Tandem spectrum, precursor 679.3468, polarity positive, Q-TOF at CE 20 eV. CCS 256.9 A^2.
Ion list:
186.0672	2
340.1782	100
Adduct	[2M+H]+
Neutral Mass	339.1695
Formula	C18H21N5O2
Fragments	340.1782 C18H22N5O2+
Rdbe	11
Smiles	Cc1cc(-n2cncn2)ccc1C(=O)NC1CCC(=O)NC1C1CC1
